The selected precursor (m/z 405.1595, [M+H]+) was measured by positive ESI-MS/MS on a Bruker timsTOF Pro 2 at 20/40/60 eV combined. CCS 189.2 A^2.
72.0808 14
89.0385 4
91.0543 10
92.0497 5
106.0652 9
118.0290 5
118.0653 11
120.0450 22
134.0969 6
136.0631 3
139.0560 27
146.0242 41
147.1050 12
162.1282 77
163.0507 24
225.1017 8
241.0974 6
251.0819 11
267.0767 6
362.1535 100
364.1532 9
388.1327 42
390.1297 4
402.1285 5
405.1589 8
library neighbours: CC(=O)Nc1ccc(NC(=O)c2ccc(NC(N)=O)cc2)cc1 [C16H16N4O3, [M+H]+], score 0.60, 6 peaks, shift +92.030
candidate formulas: C13H23F3N4O7 (+0.8 ppm), C19H24N4O4S (+1.0 ppm), C20H17FN8O (+3.2 ppm), C9H22F6N8OS (-4.8 ppm); 148 CHNOPSFCl formulas within 10 ppm
formula: C19H24N4O4S
neutral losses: H3N (ammonia) to 388.1327, CHNO (isocyanic acid) to 362.1535
smiles: CCN(CC)S(=O)(=O)c1ccc(CNC(=O)c2cccc(NC(N)=O)c2)cc1
